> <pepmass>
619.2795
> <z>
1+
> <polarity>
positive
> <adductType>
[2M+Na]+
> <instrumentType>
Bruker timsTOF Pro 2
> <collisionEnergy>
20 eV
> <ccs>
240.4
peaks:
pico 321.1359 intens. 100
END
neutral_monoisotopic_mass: 298.1463
So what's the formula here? C13H22N4O2S
